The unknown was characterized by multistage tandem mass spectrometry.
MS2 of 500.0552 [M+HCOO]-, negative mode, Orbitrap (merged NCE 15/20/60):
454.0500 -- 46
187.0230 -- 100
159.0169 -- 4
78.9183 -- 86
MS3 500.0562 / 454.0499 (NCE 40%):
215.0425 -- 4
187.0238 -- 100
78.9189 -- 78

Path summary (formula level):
C19H18BrF3N5O3-, minus CH2O2 gives C18H16BrF3N5O-
Formula: C18H17BrF3N5O. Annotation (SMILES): FC(F)(F)c1nnc2ccc(NCC3(c4cccc(Br)c4)CCOCC3)nn12.
